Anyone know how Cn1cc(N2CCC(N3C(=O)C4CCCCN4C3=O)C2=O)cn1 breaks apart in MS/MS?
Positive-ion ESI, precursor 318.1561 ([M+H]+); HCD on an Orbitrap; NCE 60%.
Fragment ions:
42.034 = 13 [C2H4N+]; 56.049 = 6 [C3H6N+];
68.049 = 3 [C4H6N+]; 69.045 = 3 [C3H5N2+];
82.029 = 5 [C4H4NO+]; 83.060 = 5 [C4H7N2+];
84.081 = 31 [C5H10N+]; 95.060 = 6 [C5H7N2+];
96.044 = 4 [C5H6NO+]; 108.055 = 4 [C5H6N3+];
109.076 = 2 [C6H9N2+]; 110.071 = 100 [C5H8N3+];
112.076 = 3 [C6H10NO+]; 119.060 = 2 [C7H7N2+];
122.071 = 4 [C6H8N3+]; 128.071 = 3 [C6H10NO2+];
136.050 = 3 [C6H6N3O+]; 136.087 = 7 [C7H10N3+];
164.082 = 16 [C8H10N3O+]; 165.102 = 5 [C9H13N2O+]
